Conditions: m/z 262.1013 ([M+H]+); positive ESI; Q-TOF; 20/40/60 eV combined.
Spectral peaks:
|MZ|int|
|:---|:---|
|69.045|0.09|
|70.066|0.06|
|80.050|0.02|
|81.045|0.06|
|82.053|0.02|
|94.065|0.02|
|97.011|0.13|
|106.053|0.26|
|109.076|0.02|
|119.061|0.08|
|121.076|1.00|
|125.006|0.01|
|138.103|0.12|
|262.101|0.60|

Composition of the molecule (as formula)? C13H15N3OS. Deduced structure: O=C(Cc1cccs1)N1CCCC1c1ncc[nH]1.
